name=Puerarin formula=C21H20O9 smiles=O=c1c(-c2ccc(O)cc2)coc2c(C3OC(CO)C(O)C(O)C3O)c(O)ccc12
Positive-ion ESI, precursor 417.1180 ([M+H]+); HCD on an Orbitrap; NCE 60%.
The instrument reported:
s (> 30 %): 297.077 [C17H13O5+], 268.074 [C16H12O4+], 267.066 [C16H11O4+]
m (5–30 %): 321.077 [C19H13O5+], 307.098, 293.082 [C18H13O4+], 281.082 [C17H13O4+], 279.066 [C17H11O4+], 241.087 [C15H13O3+], 240.079 [C15H12O3+], 239.071 [C15H11O3+], 223.076 [C15H11O2+], 195.081 [C14H11O+], 179.034, 119.085, 107.049
w (≤ 5 %): 269.082 [C16H13O4+], 145.028 [C9H5O2+], 121.028
